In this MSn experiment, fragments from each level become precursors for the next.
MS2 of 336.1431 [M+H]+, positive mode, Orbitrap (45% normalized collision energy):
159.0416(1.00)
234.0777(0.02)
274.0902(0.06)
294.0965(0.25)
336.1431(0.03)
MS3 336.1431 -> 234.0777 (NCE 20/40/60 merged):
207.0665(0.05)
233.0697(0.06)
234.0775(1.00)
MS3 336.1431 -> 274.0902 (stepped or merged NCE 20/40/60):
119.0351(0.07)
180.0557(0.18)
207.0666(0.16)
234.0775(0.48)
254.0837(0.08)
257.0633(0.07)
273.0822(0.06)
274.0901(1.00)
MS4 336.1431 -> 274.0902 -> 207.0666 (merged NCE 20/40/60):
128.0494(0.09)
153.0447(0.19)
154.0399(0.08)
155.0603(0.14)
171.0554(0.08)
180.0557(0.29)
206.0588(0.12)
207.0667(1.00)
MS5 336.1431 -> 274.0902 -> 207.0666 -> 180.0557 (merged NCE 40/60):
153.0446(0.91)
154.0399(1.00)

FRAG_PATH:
C16H17F3N5+ -(C3H7F)-> C13H10F2N5+ -(CH3F2N)-> C12H7N4+ -(CHN)-> C11H6N3+
1. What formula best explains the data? C16H16F3N5
2. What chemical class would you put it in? Imidazopyrimidines / Purines and purine derivatives
3. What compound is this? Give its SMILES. CC(C)n1cnc2c(NCc3cccc(C(F)(F)F)c3)ncnc21
4. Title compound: Longdaysin
